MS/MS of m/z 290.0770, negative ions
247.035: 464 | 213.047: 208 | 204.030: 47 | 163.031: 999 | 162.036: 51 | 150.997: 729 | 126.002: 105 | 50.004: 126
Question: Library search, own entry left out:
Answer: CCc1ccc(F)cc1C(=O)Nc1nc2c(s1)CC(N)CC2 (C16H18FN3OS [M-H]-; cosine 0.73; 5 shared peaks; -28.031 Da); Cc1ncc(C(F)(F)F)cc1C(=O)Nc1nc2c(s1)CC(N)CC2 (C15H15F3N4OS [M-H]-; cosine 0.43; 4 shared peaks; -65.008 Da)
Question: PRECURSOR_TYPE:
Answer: [M-H]-
Question: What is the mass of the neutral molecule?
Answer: 291.0842
Question: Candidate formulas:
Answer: C14H14FN3OS (+0.4 ppm), C16H18ClNS (-2.0 ppm), C11H15F2N3O2S (-3.5 ppm), C11H12F3N3O3 (+4.1 ppm), C13H13N3O5 (-4.3 ppm); 18 CHNOPSFCl formulas within 5 ppm
Question: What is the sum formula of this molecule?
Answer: C14H14FN3OS
Question: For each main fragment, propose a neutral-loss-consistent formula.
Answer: 247.035 C12H8FN2OS-; 150.997 C6H3N2OS-
Question: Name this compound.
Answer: 3-FLUORO-N-{5-METHYL-4H,5H,6H,7H-[1,3]THIAZOLO[5,4-C]PYRIDIN-2-YL}BENZAMIDE
Question: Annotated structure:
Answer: c1c(F)cccc1C(=O)Nc1nc2c(s1)CN(C)CC2
Question: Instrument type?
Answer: Orbitrap ID-X
Question: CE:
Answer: NCE 60%
